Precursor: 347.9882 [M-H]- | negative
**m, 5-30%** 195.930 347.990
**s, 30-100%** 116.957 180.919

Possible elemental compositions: C10H12N3O5PS2 (-0.4 ppm), C11H12ClN3O4S2 (-0.9 ppm), C13H8F4NO2PS (+1.5 ppm), C12HF6N3O3 (+9.4 ppm); 115 CHNOPSFCl formulas within 10 ppm
What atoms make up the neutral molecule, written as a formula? C11H12ClN3O4S2
Annotate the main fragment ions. 195.930 C4H3ClNO2S2-, 180.919 C4H2ClO2S2-, 116.957 C4H2ClS-
Note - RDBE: 7
Assigned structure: Cc1c(C(NS(=O)(=O)c2ccc(Cl)s2)C(=O)O)cnn1C
Which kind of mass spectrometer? Bruker timsTOF Pro 2
Which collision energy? 20 eV
Collision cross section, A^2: 168.9
